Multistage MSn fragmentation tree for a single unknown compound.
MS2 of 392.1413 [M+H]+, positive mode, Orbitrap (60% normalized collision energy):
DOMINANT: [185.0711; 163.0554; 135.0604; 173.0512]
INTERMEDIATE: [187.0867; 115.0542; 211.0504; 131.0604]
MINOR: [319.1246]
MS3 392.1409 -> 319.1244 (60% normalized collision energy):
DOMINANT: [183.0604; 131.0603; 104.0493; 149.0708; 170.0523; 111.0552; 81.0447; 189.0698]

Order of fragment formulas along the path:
C22H19FN3O3+ -(C2H3NO2)-> C20H16FN2O+
Q: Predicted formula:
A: C22H18FN3O3
Q: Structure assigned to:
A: 3-({5-[(1R,2R)-2-(4-fluorophenyl)cyclopropaneamido]pyridin-2-yl}oxy)benzamide
Q: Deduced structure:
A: NC(=O)c1cccc(Oc2ccc(NC(=O)C3CC3c3ccc(F)cc3)cn2)c1
